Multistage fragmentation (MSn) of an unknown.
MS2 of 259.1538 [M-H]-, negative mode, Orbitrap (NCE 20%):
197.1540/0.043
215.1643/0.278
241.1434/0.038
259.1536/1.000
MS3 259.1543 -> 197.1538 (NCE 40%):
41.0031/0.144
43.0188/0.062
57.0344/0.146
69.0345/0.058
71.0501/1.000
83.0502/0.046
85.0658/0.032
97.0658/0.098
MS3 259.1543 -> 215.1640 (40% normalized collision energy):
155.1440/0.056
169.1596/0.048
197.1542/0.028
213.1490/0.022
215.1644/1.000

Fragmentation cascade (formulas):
C13H23O5- -(CH2O3)-> C12H21O2-
C13H23O5- -(CO2)-> C12H23O3-
formula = C13H24O5
class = Hydroxy acids and derivatives / Medium-chain hydroxy acids and derivatives
smiles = CC(O)CCCCCCC(CCC(=O)O)C(=O)O
